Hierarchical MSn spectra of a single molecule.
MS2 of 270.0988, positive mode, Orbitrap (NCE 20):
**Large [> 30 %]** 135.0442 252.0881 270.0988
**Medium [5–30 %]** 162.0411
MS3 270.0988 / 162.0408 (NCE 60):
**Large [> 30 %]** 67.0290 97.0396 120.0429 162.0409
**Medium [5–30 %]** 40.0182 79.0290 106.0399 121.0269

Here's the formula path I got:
C13H12N5O2+, minus C7H8O gives C6H4N5O+
- Adduct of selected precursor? [M+H]+
- Deduce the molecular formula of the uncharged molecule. C13H11N5O2
- SMILES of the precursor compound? O(C)c1ccc(C(=O)Nc2nc3ncccn3n2)cc1
